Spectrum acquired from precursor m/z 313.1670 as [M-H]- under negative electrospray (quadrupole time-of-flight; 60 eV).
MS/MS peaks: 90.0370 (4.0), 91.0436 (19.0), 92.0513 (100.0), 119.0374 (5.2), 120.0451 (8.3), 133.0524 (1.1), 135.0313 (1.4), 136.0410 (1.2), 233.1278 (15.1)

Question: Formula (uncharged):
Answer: C17H22N4O2
Question: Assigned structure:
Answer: CC1CN(C(=O)c2ccc(NCc3cc[nH]n3)cc2)CC(C)O1
